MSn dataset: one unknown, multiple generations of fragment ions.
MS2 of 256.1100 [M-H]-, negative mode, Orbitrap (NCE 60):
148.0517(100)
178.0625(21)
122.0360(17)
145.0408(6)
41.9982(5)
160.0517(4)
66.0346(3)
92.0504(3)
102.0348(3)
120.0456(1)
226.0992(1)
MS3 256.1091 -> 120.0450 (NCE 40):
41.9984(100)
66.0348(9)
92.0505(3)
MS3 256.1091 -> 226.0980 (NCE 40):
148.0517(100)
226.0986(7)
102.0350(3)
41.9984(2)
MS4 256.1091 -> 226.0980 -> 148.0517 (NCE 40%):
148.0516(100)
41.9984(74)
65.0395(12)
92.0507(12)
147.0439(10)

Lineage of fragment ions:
C14H14N3O2- -(C7H8N2O)-> C7H6NO-
C14H14N3O2- -(CH2O)-> C13H12N3O- -(C6H6)-> C7H6N3O-
{"formula": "C14H15N3O2", "smiles": "O=C(Nc1cc(C2CCCO2)n[nH]1)c1ccccc1"}
